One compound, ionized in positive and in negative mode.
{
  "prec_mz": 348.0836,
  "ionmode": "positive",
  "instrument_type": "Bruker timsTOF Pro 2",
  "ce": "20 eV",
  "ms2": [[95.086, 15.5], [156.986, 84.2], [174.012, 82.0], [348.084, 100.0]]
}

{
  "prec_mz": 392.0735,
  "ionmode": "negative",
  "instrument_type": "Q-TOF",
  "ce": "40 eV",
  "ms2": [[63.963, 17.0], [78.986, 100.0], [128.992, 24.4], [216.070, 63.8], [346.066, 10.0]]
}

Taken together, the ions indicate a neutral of 347.0763 from 348.0836 as [M+H]+; 347.0753 from 392.0735 as [M+HCOO]-.
{"formula": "C15H19ClFNO3S", "fragments": "from the [M+HCOO]- precursor, 346.066 C15H18ClFNO3S-, 216.070 C9H14NO3S-, 128.992 C6H3ClF-, 78.986 CH3O2S-, 63.963 O2S-", "smiles": "CS(=O)(=O)CC1CCC(NC(=O)c2ccc(F)cc2Cl)CC1"}
